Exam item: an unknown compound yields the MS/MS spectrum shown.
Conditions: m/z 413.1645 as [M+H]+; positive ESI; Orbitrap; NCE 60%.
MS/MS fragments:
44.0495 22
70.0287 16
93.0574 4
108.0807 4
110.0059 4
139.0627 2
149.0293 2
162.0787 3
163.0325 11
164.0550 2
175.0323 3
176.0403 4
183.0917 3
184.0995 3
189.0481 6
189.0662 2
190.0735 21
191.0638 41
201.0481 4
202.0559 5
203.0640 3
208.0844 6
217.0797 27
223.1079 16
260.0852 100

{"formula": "C21H24N4O3S", "smiles": "C1CC1c1cc(-c2ccsc2)nn1CCNC(=O)Nc1cccc(OC)c1OC"}
